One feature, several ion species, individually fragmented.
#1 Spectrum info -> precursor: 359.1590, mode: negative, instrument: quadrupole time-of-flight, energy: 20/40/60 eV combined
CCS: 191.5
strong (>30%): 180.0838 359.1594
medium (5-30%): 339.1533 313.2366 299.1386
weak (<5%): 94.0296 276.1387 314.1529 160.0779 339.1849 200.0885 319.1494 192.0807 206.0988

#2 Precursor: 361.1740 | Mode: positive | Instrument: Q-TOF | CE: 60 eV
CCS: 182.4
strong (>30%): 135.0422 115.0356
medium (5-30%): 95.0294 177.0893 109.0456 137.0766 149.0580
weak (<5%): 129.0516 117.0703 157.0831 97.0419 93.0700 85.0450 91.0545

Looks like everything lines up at 360.1663 from 359.1590 as [M-H]-; 360.1667 from 361.1740 as [M+H]+ neutral.
1. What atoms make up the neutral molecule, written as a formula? C17H23F3N2O3
2. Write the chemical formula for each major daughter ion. from the [M+H]+ precursor, 177.0893 C9H12F3+, 149.0580 C7H8F3+, 137.0766 C9H10F+, 135.0422 C6H6F3+, 115.0356 C6H5F2+
3. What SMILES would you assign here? CC(C)N1C(=O)CC(NC(=O)C2C3CCC(CC3)C2C(F)(F)F)C1=O
